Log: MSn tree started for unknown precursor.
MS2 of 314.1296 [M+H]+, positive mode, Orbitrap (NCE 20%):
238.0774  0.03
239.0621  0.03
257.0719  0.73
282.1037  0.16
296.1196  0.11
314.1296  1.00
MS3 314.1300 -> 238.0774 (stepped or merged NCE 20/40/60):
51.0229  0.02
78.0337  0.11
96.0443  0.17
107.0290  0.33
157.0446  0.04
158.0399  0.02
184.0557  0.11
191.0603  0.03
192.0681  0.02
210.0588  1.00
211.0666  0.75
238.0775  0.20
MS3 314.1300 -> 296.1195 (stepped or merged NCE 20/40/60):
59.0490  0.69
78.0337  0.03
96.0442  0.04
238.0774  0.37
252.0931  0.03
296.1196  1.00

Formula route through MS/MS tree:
C17H17FN3O2+ -(C3H8O2)-> C14H9FN3+
C17H17FN3O2+ -(H2O)-> C17H15FN3O+
Q: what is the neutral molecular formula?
C17H16FN3O2
Structure, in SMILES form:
Fc1ccc(-c2c(C(=O)NCCOC)nc3ccccn23)cc1
